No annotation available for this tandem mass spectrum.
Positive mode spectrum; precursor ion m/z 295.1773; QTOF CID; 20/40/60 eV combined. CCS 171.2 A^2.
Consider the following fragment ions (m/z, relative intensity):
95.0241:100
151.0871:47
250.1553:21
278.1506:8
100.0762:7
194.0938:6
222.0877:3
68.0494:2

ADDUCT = [M+H]+
NEUTRAL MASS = 294.1692
FORMULA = C14H22N4O3
GROUPS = amide; methoxy; pyrrolidine; pyrazole
NAME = (2S,4S)-1-(1-tert-butyl-1H-pyrazole-4-carbonyl)-4-methoxypyrrolidine-2-carboxamide
SMILES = C1(C(N)=O)CC(OC)CN1C(=O)c1cnn(C(C)(C)C)c1
